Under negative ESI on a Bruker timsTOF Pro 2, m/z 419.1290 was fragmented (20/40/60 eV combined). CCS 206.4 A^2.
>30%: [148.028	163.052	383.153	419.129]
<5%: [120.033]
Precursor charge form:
[M+Cl]-
Formula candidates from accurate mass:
C20H21FN4O3 (-0.4 ppm), C15H24F4N4OS (-2.9 ppm), C15H30ClFN4S2 (+3.0 ppm), C18H20F4N4O (+5.9 ppm), C16H33O4PS2 (+9.9 ppm); 101 CHNOPSFCl formulas within 10 ppm
Proposed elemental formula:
C20H21FN4O3
Which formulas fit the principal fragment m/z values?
383.153 C20H20FN4O3-, 163.052 C8H7N2O2-
Give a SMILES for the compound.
Cn1c(=O)oc2cc(NC(=O)NCC3CCN(c4ccc(F)cc4)C3)ccc21
